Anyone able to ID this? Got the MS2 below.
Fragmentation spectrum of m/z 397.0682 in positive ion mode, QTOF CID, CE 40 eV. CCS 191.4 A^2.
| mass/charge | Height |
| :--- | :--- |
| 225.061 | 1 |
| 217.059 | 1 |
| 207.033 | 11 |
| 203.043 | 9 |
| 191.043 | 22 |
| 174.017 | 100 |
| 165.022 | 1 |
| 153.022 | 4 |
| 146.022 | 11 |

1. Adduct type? [M+H]+
2. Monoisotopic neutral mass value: 396.0601
3. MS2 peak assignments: 174.017 C7H3F3NO+, 146.022 C6H3F3N+
4. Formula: C17H12ClF3N4O2
5. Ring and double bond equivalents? 12
6. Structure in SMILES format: O=C(NCCc1nc(-c2ccc(Cl)cc2)no1)c1cncc(C(F)(F)F)c1
